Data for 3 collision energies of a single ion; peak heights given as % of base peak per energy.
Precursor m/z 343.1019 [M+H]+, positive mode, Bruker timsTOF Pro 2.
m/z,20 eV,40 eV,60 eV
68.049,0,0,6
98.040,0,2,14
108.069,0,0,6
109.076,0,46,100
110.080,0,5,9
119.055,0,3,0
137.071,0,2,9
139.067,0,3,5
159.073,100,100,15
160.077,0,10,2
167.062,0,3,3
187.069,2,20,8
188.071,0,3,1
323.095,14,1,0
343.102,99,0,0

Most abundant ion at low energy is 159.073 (C7H9F2N2+); at high energy it is 109.076 (C6H9N2+).
- Elemental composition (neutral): C14H13F3N4O3
- Which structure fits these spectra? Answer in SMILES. Cc1nn(C(F)F)c(C)c1CC(=O)Nc1ccc(F)cc1[N+](=O)[O-]
- Name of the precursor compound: 2-[1-(difluoromethyl)-3,5-dimethyl-1H-pyrazol-4-yl]-N-(4-fluoro-2-nitrophenyl)acetamide
